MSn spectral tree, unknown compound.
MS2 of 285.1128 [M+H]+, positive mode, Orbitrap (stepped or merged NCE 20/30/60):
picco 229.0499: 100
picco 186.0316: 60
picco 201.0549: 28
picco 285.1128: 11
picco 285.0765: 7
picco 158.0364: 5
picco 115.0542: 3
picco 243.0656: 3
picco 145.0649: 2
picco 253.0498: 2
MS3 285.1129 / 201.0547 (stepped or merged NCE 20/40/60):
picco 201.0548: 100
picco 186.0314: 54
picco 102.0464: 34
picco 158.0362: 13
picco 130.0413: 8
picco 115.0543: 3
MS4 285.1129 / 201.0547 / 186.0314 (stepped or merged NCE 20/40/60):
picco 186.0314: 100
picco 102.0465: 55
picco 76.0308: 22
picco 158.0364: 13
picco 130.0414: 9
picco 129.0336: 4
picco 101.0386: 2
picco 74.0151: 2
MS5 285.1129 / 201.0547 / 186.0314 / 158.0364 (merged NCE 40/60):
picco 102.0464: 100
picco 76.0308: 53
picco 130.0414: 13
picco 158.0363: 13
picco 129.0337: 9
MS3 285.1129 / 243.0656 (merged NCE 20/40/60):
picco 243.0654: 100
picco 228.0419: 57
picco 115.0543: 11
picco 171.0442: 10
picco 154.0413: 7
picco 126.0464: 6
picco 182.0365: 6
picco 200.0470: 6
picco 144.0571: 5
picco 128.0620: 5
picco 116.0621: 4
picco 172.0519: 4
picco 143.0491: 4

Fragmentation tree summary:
C17H17O4+, minus C5H8O gives C12H9O3+, minus CH3 gives C11H6O3+, minus CO gives C10H6O2+
C17H17O4+, minus C3H6 gives C14H11O4+
1. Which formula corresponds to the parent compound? C17H16O4
2. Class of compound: Phenylpropanoids and polyketides > Coumarins and derivatives > Furanocoumarins
3. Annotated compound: Swietenocoumarin B
4. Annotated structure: COc1c2ccoc2c(CC=C(C)C)c2oc(=O)ccc12
